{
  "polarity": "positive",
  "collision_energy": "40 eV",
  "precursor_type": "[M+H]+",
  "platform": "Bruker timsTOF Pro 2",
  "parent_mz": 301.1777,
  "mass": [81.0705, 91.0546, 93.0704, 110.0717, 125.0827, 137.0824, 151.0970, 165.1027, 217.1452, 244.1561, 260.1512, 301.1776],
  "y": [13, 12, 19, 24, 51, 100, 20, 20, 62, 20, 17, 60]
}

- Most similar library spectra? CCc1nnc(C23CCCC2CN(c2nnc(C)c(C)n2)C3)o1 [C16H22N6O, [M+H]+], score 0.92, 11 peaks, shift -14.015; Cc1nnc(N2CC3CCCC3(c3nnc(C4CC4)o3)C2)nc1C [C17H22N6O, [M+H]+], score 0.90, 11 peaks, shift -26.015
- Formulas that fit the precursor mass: C15H20N6O (+1.9 ppm), C14H24F4O2 (-2.7 ppm), C15H28N2S2 (+3.4 ppm), C20H22F2 (+4.9 ppm); 22 CHNOPSFCl formulas within 10 ppm
- Molecular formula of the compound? C15H20N6O
- Formula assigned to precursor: C15H21N6O+
- Fragment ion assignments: 217.1452 C12H17N4+, 165.1027 C9H13N2O+, 137.0824 C6H9N4+, 125.0827 C5H9N4+, 110.0717 C5H8N3+
- 2D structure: Cc1nnc(C23CCCC2CN(c2nnc(C)c(C)n2)C3)o1
